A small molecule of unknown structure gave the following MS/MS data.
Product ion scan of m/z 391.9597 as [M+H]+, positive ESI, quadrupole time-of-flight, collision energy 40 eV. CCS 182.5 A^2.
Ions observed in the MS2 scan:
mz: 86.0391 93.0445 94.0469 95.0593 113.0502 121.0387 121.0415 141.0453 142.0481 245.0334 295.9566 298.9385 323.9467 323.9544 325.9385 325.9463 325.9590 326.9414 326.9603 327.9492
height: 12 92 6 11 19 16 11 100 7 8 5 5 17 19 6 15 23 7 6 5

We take [M+H]+, so the intact neutral weighs 391.9597 - 1.0073 = 390.9524 Da.
Allowing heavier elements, C13H9BrClF2N3O2 fits at -2.7 ppm (RDBE 9).
Fragment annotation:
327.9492 C11H8BrClN3O2+, loss of C2H2F2
326.9414 C11H7BrClN3O2+, loss of C2H3F2
295.9566 C11H8BrClN3+, loss of C2H2F2O2
121.0387 C6H5N2O+, loss of C7H5BrClF2NO
95.0593 C5H7N2+, loss of C8H3BrClF2NO2
93.0445 C5H5N2+, loss of C8H5BrClF2NO2
Annotation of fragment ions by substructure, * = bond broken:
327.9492 *Oc1c(Br)cc(Cl)cc1NC(=O)c1cnc(*)cn1
326.9414 *Oc1c(Br)cc(Cl)cc1NC(=O)c1cnc(*)cn1
121.0387 *C(=O)c1cnc(C)cn1
95.0593 *c1cnc(C)cn1
Output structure Cc1cnc(C(=O)Nc2cc(Cl)cc(Br)c2OC(F)F)cn1, formula C13H9BrClF2N3O2.
